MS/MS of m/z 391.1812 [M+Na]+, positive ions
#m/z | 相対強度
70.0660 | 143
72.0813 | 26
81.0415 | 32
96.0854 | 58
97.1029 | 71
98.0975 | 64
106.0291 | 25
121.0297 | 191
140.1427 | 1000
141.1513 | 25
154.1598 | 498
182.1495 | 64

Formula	C19H26F2N2O3
Smiles	CC(C)(C)C1CCN(C(=O)CNC(=O)c2ccccc2OC(F)F)CC1
Instrument	Bruker timsTOF Pro 2
Collision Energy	60 eV
Ccs	196.3
